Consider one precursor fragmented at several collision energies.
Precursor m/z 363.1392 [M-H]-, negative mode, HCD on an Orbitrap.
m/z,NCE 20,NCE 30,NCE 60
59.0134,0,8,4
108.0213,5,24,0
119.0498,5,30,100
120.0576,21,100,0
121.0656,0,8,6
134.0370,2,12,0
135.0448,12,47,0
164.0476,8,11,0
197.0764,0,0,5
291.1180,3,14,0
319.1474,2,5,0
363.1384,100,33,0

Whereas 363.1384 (C23H20FO3-) is the most intense fragment under gentle conditions, 119.0498 (C8H7O-) prevails under harsh ones.
1. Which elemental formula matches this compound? C23H21FO3
2. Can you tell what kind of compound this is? Benzenoids > Benzene and substituted derivatives > Biphenyls and derivatives
3. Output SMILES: c1(OCc2cc(F)ccc2-c2ccc(C)cc2)ccc(CCC(=O)O)cc1
